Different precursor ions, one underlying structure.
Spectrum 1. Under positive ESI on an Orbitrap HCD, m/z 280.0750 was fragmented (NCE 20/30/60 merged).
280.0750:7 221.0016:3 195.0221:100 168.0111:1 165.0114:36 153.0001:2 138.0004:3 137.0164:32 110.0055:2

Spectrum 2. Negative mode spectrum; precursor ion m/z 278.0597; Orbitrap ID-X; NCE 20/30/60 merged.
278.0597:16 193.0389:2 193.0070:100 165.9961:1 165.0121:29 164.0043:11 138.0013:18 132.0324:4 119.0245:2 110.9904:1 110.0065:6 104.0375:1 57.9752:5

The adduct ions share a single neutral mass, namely 279.0677 from 280.0750 as [M+H]+; 279.0670 from 278.0597 as [M-H]-.
Formula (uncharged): C12H13N3O3S
Identify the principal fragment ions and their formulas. from the [M+H]+ precursor, 195.0221 C8H7N2O2S+, 165.0114 C7H5N2OS+, 138.0004 C6H4NOS+, 137.0164 C6H5N2S+
What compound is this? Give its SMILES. C(=O)(Nc1nc2cc3c(cc2s1)OCO3)NC(C)C
